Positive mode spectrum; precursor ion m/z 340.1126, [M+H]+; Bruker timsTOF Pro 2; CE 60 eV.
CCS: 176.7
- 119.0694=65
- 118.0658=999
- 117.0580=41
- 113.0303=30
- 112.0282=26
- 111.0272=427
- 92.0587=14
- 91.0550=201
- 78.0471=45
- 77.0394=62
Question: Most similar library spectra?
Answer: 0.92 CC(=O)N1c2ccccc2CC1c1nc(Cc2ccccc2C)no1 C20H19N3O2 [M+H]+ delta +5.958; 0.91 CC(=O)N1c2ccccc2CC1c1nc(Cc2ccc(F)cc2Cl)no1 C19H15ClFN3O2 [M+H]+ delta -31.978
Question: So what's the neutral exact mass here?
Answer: 339.1041
Question: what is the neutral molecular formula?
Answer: C18H17N3O2S
Question: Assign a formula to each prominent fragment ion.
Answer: 118.0658 C8H8N+, 117.0580 C8H7N+, 111.0272 C6H7S+, 91.0550 C7H7+, 78.0471 C6H6+, 77.0394 C6H5+
Question: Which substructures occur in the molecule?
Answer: amide; benzene ring; thiophene
Question: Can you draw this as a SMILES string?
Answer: n1c(Cc2ccc(C)s2)noc1C1Cc2ccccc2N1C(C)=O
